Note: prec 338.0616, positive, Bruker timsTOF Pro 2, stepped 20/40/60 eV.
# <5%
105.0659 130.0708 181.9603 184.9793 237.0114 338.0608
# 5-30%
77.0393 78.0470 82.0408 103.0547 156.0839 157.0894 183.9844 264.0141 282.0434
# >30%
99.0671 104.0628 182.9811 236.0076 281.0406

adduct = [M+H]+
formula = C13H16BrN5O
smiles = CNC(=O)NCc1cn(C(C)c2ccccc2Br)nn1
